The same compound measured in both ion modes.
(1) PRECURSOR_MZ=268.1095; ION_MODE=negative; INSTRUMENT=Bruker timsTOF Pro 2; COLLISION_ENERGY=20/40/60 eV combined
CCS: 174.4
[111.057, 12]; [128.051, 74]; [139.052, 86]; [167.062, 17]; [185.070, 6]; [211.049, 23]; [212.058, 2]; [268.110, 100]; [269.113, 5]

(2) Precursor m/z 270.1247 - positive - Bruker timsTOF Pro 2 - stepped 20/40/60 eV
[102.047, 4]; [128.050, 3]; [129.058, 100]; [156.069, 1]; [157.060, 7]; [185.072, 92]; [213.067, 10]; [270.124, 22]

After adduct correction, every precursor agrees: 269.1168 from 268.1095 as [M-H]-, 269.1174 from 270.1247 as [M+H]+.
{"formula": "C15H15N3O2", "fragments": "from the [M-H]- precursor, 167.062 C11H7N2-, 139.052 C6H7N2O2-, 128.051 C9H6N-, 111.057 C5H7N2O-", "smiles": "C=CCNC(=O)CNC(=O)c1ccnc2ccccc12"}
